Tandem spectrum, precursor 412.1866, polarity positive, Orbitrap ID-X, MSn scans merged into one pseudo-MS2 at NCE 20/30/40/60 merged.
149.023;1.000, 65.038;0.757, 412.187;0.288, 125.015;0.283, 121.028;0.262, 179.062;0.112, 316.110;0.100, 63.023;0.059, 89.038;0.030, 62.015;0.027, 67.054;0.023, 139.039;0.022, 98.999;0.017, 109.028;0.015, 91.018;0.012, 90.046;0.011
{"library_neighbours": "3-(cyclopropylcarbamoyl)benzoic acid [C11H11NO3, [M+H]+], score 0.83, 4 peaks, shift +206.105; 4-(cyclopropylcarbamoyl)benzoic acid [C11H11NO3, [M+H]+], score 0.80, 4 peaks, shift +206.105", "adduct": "[M+H]+", "formula": "C22H25N3O5", "precursor_ion": "C22H26N3O5+", "fragments": "149.023 C8H5O3+, 121.028 C7H5O2+, 65.038 C5H5+, 63.023 C5H3+", "name": "1-(2H-1,3-BENZODIOXOLE-5-CARBONYL)-4-[5-METHYL-4-(PYRROLIDINE-1-CARBONYL)-1,3-OXAZOL-2-YL]PIPERIDINE", "smiles": "Cc1oc(C2CCN(C(=O)c3ccc4c(c3)OCO4)CC2)nc1C(=O)N1CCCC1"}
